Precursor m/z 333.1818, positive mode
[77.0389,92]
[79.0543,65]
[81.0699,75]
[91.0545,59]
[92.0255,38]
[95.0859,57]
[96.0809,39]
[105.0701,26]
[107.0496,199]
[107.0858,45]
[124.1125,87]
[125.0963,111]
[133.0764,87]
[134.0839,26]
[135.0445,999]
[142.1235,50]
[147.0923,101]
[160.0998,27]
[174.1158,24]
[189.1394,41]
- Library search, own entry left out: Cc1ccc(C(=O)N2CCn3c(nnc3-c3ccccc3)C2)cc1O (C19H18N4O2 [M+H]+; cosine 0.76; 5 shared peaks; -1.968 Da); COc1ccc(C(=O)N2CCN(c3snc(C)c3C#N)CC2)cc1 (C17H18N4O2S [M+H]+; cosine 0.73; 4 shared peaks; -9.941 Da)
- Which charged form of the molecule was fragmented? [M+H]+
- Which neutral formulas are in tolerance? C11H24N8O2S (+0.7 ppm), C18H24N2O4 (+2.8 ppm), C12H26F2N2O6 (-4.1 ppm), C9H23F3N8S (+8.1 ppm), C13H22F2N6O2 (-8.1 ppm); 35 CHNOPSFCl formulas within 10 ppm
- What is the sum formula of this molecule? C18H24N2O4
- Which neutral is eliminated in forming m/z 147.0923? C9H14O4
- Functional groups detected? amide; methoxy; benzene ring
- SMILES: COc1cccc(C(=O)NCC(=O)NC2(C)CCOC2C2CC2)c1
- MS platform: Bruker timsTOF Pro 2
- Which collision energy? 40 eV
- Collision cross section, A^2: 182.2
